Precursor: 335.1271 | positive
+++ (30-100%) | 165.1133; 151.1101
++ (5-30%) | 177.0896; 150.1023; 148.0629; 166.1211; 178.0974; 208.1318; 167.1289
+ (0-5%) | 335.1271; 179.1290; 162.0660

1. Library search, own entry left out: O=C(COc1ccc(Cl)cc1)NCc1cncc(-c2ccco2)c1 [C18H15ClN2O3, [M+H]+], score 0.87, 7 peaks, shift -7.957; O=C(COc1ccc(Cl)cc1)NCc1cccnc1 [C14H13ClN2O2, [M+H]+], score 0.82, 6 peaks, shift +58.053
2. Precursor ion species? [M+H]+
3. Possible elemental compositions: C13H22N2O6S (-0.1 ppm), C16H19ClN4O2 (+0.5 ppm), C13H19F5O4 (-1.6 ppm), C10H23FN2O7S (-3.5 ppm); 38 CHNOPSFCl formulas within 5 ppm
4. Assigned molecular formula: C16H19ClN4O2
5. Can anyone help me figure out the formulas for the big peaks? 165.1133 C8H13N4+; 151.1101 C8H13N3+; 150.1023 C8H12N3+
6. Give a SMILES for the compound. Cc1cc(CNC(=O)COc2ccc(Cl)cc2)nc(N(C)C)n1
7. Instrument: Orbitrap ID-X
8. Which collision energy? NCE 45%
